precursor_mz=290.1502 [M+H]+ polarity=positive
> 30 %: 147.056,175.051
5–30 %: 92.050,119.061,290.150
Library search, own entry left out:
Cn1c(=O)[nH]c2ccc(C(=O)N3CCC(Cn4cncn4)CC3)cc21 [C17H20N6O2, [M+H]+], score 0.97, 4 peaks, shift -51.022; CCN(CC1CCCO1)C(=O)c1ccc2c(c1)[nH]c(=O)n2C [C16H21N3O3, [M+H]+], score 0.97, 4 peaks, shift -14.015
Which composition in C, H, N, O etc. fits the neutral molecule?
C15H19N3O3
Annotate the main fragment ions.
175.051 C9H7N2O2+; 147.056 C8H7N2O+; 119.061 C7H7N2+
Identify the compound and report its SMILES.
CC1CN(C(=O)c2ccc3c(c2)[nH]c(=O)n3C)CC(C)O1
Which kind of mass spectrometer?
Bruker timsTOF Pro 2
Energy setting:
stepped 20/40/60 eV
CCS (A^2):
171.0
